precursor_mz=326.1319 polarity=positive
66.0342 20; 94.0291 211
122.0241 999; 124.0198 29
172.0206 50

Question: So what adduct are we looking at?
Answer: [M+H]+
Question: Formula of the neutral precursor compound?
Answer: C15H17F2N3O3
Question: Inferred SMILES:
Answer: C(C)(=O)N1CC2CN(C(=O)c3ccc(OC(F)F)nc3)CC2C1
Question: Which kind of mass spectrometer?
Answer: Bruker timsTOF Pro 2
Question: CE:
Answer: 60 eV
Question: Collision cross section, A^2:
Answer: 170.6
